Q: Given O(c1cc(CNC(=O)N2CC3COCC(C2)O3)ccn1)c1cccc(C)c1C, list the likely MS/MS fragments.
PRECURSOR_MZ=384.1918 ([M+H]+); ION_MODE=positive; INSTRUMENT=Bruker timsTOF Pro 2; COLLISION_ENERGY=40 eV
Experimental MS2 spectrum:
+++ [>30%]: 255.114 [C15H15N2O2+]
++ [5-30%]: 130.087 [C6H12NO2+]
+ [<5%]: 384.193 [C21H26N3O4+]
